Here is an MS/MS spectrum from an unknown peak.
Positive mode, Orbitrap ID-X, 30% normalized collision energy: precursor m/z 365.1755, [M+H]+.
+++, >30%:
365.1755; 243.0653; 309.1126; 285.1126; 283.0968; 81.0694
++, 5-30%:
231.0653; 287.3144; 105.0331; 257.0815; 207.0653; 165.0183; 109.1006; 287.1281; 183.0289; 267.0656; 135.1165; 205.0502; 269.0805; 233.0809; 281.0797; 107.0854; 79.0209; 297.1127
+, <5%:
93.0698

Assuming [M+H]+, subtracting the adduct gives 365.1755 - 1.0073 = 364.1682 Da for the neutral.
35 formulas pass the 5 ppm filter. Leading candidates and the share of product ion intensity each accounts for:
C16H30ClN2O3P -0.1 ppm, 86%
C16H24N6O2S +0.2 ppm, 90%
C23H24O4 +2.1 ppm, 90%
C21H26F2OS +2.7 ppm, 90%
Rather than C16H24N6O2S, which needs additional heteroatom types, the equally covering C23H24O4 is selected (+2.1 ppm, RDBE 12).
Main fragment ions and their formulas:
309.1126 C19H17O4+, loss of C4H8
285.1126 C17H17O4+, loss of C6H8
283.0968 C17H15O4+, loss of C6H10
257.0815 C15H13O4+, loss of C8H12
243.0653 C14H11O4+, loss of C9H14
231.0653 C13H11O4+, loss of C10H14
109.1006 C8H13+, loss of C15H12O4
105.0331 C7H5O+, loss of C16H20O3; benzoyl
81.0694 C6H9+, loss of C17H16O4
Rough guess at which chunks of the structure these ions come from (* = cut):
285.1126 *C(=O)c1c(O)cc2c(c1O)C1C3C(CCC3(C)O2)C1(C)C
231.0653 *Oc1cc(O)c(C(=O)c2ccccc2)c(O)c1*
105.0331 *C(=O)c1ccccc1
The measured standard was Clusiacyclol A (C23H24O4), SMILES c1cccc(C(=O)c2c(O)cc3c(c2O)C2C4C(CCC4(C)O3)C2(C)C)c1.
Which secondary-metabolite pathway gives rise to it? Polyketides; Phloroglucinols
